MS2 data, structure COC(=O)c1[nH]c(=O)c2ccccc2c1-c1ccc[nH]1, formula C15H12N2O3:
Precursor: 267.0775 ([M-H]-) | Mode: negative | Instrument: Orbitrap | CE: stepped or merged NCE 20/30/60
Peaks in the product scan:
189.0452 <2> = C13H5N2-; 193.0399 <2>; 206.0475 <7> = C13H6N2O-
207.0554 <24> = C13H7N2O-; 234.0422 <7> = C14H6N2O2-; 235.0502 <100> = C14H7N2O2-
267.0762 <6> = C15H11N2O3-
